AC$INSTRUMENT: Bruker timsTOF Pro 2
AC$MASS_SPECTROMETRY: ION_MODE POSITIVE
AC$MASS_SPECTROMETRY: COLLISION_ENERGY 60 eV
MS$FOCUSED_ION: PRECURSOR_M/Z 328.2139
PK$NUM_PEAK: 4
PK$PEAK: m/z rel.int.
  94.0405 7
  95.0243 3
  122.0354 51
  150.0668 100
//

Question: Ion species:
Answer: [M+H]+
Question: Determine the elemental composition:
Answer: C18H25N5O
Question: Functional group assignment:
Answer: amide, tertiary amine, aniline nitrogen, benzene ring, pyrazole
Question: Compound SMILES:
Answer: Cc1ccc(C(CNC(=O)c2cnn3c2NCCC3)N(C)C)cc1
